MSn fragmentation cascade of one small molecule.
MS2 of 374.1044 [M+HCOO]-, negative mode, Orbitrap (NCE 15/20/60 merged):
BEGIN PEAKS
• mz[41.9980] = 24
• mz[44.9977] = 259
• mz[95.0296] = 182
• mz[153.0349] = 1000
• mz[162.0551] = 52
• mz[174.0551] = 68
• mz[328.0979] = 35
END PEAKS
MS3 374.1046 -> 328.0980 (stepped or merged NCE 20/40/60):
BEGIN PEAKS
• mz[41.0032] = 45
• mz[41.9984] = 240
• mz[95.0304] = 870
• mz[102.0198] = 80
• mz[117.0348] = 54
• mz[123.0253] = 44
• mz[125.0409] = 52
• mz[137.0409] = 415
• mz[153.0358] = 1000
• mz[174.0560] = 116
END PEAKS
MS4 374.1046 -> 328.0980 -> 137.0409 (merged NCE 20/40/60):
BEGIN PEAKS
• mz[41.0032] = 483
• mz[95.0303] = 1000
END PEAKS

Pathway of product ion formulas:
C19H17FNO6- -(CH2O2)-> C18H15FNO4- -(C10H9NO3)-> C8H6FO-
- Assigned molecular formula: C18H16FNO4
- Resolved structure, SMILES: O=C(Cc1ccccc1)NCC(=O)OCC(=O)c1ccc(F)cc1
- State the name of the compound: 2-(4-fluorophenyl)-2-oxoethyl [(phenylacetyl)amino]acetate
